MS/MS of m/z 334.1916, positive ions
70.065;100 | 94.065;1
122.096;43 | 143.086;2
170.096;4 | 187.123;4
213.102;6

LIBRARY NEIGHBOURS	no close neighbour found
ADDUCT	[M+H]+
FORMULA	C21H23N3O
FRAGMENTS	213.102 C13H13N2O+; 187.123 C12H15N2+; 170.096 C12H12N+; 122.096 C8H12N+; 70.065 C4H8N+
SMILES	C(#N)C(c1ccccc1)C1CCCN1C(=O)Nc1ccc(CC)cc1
INSTRUMENT	Orbitrap ID-X
COLLISION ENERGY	NCE 30%
